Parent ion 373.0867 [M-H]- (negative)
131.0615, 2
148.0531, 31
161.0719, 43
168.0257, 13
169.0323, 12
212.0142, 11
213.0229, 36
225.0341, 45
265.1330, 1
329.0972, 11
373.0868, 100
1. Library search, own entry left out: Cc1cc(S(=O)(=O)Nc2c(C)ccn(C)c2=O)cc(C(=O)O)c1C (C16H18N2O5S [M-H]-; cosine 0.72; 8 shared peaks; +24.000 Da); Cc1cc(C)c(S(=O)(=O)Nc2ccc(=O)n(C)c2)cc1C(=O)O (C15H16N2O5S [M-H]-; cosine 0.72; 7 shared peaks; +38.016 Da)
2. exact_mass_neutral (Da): 374.0936
3. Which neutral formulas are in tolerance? C18H18N2O5S (+0.9 ppm), C23H15FO4 (-3.9 ppm), C14H24ClFO6S (-7.1 ppm), C12H18ClF3N4O4 (-7.7 ppm); 148 CHNOPSFCl formulas within 10 ppm
4. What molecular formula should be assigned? C18H18N2O5S
5. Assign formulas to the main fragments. 225.0341 C9H9N2O3S-, 213.0229 C9H9O4S-, 168.0257 C8H8O2S-, 161.0719 C9H9N2O-, 148.0531 C9H8O2-
6. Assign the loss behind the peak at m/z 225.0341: C9H8O2
7. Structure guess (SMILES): Cc1cc(C(=O)O)cc(S(=O)(=O)N2CC(=O)N(C)c3ccccc32)c1C
8. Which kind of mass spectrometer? Bruker timsTOF Pro 2
9. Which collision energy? 20 eV
10. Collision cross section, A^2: 178.2
